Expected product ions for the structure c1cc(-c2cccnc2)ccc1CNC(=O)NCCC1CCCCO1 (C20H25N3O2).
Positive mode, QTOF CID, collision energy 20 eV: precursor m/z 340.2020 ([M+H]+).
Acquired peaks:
dominant: 340.2031 [C20H26N3O2+]; 211.0875 [C13H11N2O+]; 168.0816 [C12H10N+]; 130.1236 [C7H16NO+]
intermediate: 185.1084 [C12H13N2+]; 156.1029 [C8H14NO2+]
minor: 113.0968 [C7H13O+]
CCS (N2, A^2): 202.7
